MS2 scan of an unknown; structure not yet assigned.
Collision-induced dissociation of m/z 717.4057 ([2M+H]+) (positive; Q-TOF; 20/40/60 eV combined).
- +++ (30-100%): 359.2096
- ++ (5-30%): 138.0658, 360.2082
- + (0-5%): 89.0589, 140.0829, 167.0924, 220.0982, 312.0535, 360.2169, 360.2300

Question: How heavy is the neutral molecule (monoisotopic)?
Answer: 358.2005
Question: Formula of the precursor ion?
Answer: C38H53N8O6+
Question: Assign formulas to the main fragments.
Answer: 359.2096 C19H27N4O3+; 167.0924 C7H11N4O+; 138.0658 C6H8N3O+
Question: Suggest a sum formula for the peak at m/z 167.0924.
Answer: C7H11N4O+
Question: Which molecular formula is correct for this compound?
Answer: C19H26N4O3
Question: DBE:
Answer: 9
Question: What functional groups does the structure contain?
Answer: amide, aniline nitrogen, benzene ring, pyrazole
Question: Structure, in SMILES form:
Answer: CCOc1cc2c(cc1OCC)CN(C(=O)c1c(C)nn(C)c1N)CC2
